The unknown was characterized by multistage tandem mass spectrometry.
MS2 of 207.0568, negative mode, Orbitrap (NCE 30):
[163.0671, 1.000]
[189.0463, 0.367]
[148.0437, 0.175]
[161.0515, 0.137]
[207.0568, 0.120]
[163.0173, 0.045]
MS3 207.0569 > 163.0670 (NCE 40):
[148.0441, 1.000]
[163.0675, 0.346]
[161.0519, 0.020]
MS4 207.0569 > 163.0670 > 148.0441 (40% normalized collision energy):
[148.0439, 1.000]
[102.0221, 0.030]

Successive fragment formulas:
C10H8FN2O2- -(CO2)-> C9H8FN2- -(CH3)-> C8H5FN2-
Question: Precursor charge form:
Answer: [M-H]-
Question: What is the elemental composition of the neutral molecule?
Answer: C10H9FN2O2
Question: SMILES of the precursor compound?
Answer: C(CC(=O)O)c1nc2c(F)cccc2[nH]1
